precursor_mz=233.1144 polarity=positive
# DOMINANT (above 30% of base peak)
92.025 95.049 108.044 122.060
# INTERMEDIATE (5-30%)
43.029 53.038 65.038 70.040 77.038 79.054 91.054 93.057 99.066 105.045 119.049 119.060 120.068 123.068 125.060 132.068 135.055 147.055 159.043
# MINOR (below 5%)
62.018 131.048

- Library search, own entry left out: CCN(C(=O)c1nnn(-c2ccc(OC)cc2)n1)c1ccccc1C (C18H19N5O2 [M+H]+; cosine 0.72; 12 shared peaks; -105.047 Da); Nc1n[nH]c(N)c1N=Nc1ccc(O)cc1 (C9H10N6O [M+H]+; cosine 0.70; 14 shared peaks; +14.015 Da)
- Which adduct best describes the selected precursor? [M+H]+
- Anyone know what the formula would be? C10H12N6O
- Identify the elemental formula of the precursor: C10H13N6O+
- What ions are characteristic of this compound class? 77.038 = phenyl
- Molecular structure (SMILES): COc1ccc(N=Nc2c(N)n[nH]c2N)cc1
- MS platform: Orbitrap ID-X
- Which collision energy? 60% (normalized)
